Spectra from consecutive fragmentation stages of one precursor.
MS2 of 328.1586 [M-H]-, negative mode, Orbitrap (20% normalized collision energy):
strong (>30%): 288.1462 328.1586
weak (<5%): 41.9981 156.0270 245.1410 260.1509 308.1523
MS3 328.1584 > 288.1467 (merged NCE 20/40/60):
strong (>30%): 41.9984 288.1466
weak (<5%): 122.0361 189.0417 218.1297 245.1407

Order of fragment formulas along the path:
C14H20F2N5O2- -(F2H2)-> C14H18N5O2-
Question: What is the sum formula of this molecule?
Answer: C14H21F2N5O2
Question: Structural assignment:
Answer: N1(C(=O)Nc2cnn(CC(C)C)c2C(F)F)CCNC(=O)C1C
